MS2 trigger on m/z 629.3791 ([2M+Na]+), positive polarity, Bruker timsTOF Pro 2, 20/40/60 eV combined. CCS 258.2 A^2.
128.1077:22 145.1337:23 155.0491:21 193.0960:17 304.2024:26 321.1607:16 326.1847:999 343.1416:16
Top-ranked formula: C17H25N3O2
Connectivity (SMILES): CC(C)(C)C(=O)NCCNC(=O)NC1Cc2ccccc2C1
